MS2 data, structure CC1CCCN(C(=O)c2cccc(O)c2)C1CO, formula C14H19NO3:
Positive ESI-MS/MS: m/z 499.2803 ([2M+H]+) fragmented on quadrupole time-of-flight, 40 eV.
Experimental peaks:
STRONG [>30%]: 250.1442
MEDIUM [5-30%]: 121.0295 / 112.1132
